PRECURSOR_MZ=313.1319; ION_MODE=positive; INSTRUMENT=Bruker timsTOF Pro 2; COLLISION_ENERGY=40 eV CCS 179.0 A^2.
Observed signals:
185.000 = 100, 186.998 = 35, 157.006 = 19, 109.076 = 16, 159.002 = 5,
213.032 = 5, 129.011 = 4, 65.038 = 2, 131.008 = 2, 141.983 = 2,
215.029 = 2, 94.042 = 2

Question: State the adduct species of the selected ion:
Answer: [M+H]+
Question: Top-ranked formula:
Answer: C15H21ClN2O3
Question: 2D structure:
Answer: CCOc1c(Cl)cc(C(=O)N2CCC(CN)C2)cc1OC
